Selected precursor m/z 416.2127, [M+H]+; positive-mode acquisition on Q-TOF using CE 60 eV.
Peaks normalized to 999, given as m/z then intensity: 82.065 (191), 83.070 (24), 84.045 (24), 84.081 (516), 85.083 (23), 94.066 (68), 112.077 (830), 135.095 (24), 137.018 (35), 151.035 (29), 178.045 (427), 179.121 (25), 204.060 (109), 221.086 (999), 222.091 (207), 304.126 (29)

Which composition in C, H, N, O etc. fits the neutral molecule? C21H29N5O2S
Translate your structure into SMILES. O=C(C1CCN(C(=O)C(C)(C)C)CC1)N1CCN(c2nc3cccnc3s2)CC1
Identify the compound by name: 2,2-dimethyl-1-[4-(4-{[1,3]thiazolo[5,4-b]pyridin-2-yl}piperazine-1-carbonyl)piperidin-1-yl]propan-1-one
